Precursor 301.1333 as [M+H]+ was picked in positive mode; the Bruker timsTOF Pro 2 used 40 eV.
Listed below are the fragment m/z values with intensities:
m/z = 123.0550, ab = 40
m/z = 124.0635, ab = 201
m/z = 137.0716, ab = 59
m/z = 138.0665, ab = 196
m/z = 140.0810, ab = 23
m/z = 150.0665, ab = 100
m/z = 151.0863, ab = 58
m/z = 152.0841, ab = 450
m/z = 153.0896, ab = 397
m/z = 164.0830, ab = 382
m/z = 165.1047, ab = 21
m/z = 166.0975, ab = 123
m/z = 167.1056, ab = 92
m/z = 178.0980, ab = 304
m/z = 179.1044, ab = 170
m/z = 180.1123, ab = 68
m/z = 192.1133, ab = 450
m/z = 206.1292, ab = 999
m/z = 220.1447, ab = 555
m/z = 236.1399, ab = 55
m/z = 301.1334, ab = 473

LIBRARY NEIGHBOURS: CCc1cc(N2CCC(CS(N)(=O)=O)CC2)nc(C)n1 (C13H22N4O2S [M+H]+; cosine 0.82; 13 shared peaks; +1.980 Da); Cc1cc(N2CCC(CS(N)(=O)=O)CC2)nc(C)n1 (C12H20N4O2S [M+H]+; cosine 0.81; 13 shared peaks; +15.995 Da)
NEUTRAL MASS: 300.1256
FORMULA: C12H20N4O3S
FRAGMENTS: 220.1447 C12H18N3O+; 206.1292 C11H16N3O+; 192.1133 C10H14N3O+
NAME: rac-[(3R,4R)-1-(2-methoxy-6-methylpyrimidin-4-yl)-4-methylpyrrolidin-3-yl]methanesulfonamide
SMILES: COc1nc(C)cc(N2CC(C)C(CS(N)(=O)=O)C2)n1
